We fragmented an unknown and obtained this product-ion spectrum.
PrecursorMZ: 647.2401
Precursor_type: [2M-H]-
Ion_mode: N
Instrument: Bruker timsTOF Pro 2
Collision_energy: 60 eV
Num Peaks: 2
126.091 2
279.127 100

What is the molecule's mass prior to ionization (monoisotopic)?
324.1241
Assign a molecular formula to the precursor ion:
C32H41Cl2N4O6-
Label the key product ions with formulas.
279.127 C15H20ClN2O-
Fragment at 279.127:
C15H20ClN2O-
Anyone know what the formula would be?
C16H21ClN2O3
IHD?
7
Substructure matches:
carboxylic acid, amide, tertiary amine, benzene ring, piperidine, aryl chloride
Putative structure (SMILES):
CNC(=O)CC1CCN(C(C(=O)O)c2cccc(Cl)c2)CC1
